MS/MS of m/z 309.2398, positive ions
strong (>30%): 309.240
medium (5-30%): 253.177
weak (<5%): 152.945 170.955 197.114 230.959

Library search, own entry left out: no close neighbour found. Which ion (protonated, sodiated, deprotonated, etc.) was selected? [M+H]+. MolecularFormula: C15H28N6O. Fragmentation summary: 253.177 C11H21N6O+. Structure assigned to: N~2~-(sec-butyl)-N~4~-(tert-butyl)-6-(4-morpholinyl)-1,3,5-triazine-2,4-diamine. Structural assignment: CCC(C)Nc1nc(NC(C)(C)C)nc(N2CCOCC2)n1. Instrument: Orbitrap ID-X. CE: NCE 20%.
